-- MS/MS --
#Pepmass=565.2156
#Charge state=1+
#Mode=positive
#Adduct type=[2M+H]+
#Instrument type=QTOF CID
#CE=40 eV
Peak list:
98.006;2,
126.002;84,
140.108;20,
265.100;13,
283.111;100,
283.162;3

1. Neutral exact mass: 282.1038
2. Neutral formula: C13H18N2O3S
3. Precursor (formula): C26H37N4O6S2+
4. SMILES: Cc1nscc1C(=O)N1CCCCC1CCC(=O)O
5. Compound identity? 3-[1-(3-methyl-1,2-thiazole-4-carbonyl)piperidin-2-yl]propanoic acid
